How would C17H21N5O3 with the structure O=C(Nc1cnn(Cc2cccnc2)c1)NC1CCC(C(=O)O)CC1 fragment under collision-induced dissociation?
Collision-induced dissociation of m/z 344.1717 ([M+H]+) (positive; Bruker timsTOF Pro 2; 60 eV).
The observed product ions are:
Large | 92.0502 / 93.0577 / 81.0701 / 126.0923
Medium | 201.0775 / 80.0496 / 131.0609 / 79.0539 / 83.0858 / 158.0721 / 122.0364 / 65.0396 / 108.0812
Small | 145.0766 / 146.0707 / 77.0388
